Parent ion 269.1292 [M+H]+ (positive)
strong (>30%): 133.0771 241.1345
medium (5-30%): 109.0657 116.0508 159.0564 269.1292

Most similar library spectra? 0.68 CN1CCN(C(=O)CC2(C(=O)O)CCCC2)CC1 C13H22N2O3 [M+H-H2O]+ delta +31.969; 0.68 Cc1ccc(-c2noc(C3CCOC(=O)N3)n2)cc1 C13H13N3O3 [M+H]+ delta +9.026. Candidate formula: C16H16N2O2. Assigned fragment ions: 241.1345 C15H17N2O+, 133.0771 C8H9N2+, 109.0657 C7H9O+. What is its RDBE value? 10. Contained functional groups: imide; nitrile; benzene ring. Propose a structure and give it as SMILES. N#Cc1ccccc1CN1C(=O)CC2(CCCC2)C1=O. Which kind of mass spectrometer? Bruker timsTOF Pro 2. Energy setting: 20 eV. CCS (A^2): 157.9.
